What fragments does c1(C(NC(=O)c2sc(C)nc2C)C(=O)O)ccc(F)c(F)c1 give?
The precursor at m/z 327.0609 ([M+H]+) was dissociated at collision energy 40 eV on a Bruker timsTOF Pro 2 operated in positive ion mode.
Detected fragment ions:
(70.9950,18) (112.0221,19)(C5H6NS+) (114.0375,20)(C5H8NS+) (140.0170,100)(C6H6NOS+) (142.0130,5) (142.0469,23)(C7H6F2N+)
(157.0433,18)(C6H9N2OS+) (281.0561,23)(C13H11F2N2OS+)
Ion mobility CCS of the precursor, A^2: 177.8
